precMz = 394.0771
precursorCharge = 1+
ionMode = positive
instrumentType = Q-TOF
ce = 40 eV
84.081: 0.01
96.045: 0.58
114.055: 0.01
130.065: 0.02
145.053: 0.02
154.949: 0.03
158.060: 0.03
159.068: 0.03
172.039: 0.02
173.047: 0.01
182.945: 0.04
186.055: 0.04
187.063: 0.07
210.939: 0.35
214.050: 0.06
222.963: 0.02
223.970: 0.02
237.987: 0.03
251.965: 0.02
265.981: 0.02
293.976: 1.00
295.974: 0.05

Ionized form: [M+H]+
Monoisotopic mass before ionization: 393.0688
Which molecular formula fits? C17H20BrN3O3
Write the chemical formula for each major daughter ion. 293.976 C12H9BrNO3+, 214.050 C12H8NO3+, 210.939 C8H4BrO2+, 187.063 C11H9NO2+, 96.045 C5H6NO+
2D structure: Cc1cc(COc2ccc(C(=O)N3CCC(N)CC3)cc2Br)no1
Compound: 1-{3-bromo-4-[(5-methyl-1,2-oxazol-3-yl)methoxy]benzoyl}piperidin-4-amine
